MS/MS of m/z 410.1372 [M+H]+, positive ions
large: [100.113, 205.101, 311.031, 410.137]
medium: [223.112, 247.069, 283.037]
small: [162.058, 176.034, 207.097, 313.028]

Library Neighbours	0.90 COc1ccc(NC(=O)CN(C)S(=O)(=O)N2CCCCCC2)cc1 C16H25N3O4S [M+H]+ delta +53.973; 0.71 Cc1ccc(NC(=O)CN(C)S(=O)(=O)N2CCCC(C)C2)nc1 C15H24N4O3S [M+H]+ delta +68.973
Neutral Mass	409.1283
Formula	C16H22F3N3O4S
Fragments	311.031 C10H10F3N2O4S+; 283.037 C9H10F3N2O3S+; 247.069 C10H10F3N2O2+; 100.113 C6H14N+
Groups	amide, sulfonamide, benzene ring, piperidine, trifluoromethyl
Smiles	CC1CCN(S(=O)(=O)N(C)CC(=O)Nc2ccc(OC(F)(F)F)cc2)CC1
Instrument	Bruker timsTOF Pro 2
Collision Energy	20 eV
Ccs	191.6
